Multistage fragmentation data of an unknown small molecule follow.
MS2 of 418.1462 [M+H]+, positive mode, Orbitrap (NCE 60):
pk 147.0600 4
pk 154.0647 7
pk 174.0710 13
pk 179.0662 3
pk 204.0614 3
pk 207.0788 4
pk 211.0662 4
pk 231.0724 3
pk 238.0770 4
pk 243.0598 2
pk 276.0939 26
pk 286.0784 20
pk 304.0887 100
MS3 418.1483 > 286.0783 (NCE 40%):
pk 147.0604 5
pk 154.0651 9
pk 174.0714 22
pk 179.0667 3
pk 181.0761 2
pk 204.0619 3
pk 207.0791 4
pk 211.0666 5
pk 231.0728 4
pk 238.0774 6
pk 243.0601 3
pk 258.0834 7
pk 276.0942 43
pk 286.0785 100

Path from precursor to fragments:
C23H18F2N5O+ -(C8H8N2)-> C15H10F2N3O+
Identify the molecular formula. C23H17F2N5O
Structure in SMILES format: Cc1ccc(-c2cc(C(F)F)n3ncc(C(=O)n4c(C)nc5ccccc54)c3n2)cc1
